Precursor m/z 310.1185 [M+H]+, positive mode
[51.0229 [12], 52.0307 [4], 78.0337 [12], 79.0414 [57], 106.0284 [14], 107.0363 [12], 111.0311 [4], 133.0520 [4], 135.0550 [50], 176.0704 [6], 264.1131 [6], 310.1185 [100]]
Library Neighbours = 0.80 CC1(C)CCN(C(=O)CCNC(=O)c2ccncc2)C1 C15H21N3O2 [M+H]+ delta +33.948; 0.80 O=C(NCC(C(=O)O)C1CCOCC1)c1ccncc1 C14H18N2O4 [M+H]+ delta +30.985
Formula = C17H15N3O3
Fragments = 135.0550 C7H7N2O+; 107.0363 C6H5NO+; 106.0284 C6H4NO+; 79.0414 C5H5N+; 78.0337 C5H4N+
Smiles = COc1ccc(-c2cc(CNC(=O)c3ccncc3)no2)cc1
Instrument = Orbitrap ID-X, MSn scans merged into one pseudo-MS2
Collision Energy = NCE 20/40/45/60 merged
